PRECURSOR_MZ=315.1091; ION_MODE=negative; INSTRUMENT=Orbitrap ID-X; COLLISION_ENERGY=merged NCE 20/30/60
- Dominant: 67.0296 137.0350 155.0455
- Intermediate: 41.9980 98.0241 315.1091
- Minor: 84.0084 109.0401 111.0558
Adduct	[M-H]-
Fragments	155.0455 C6H7N2O3-, 137.0350 C6H5N2O2-, 67.0296 C3H3N2-
Diagnostic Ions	41.9980 = cyanate
Formula	C15H16N4O4
Smiles	O=C(CN1C(=O)CCC1=O)NCC(c1ccco1)n1cccn1
